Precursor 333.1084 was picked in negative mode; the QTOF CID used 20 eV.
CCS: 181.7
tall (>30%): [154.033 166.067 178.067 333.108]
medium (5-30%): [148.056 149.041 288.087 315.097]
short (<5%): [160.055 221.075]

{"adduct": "[M-H]-", "neutral_mass": "334.1151", "precursor_ion": "C17H18FN2O2S-", "formula": "C17H19FN2O2S", "smiles": "Cc1cc(C(=O)NCC(Cc2ccc(F)cc2)C(N)=O)c(C)s1"}
